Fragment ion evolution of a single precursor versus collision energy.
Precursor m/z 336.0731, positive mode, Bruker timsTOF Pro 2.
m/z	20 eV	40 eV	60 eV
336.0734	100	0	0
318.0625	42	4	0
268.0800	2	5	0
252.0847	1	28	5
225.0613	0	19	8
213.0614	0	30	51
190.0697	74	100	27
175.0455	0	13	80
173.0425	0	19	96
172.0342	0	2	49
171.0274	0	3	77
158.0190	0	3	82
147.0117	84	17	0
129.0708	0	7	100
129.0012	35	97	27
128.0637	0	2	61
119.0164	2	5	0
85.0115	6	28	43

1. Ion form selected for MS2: [M+H]+
2. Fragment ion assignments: 318.0625 C16H16NO2S2+; 252.0847 C16H14NS+; 190.0697 C11H12NS+; 175.0455 C10H9NS+; 173.0425 C11H9S+; 172.0342 C11H8S+; 171.0274 C11H7S+; 158.0190 C10H6S+
3. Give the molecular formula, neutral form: C16H17NO3S2
4. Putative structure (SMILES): Cc1ccsc1-c1cccc(NC(=O)C2CCS(=O)(=O)C2)c1
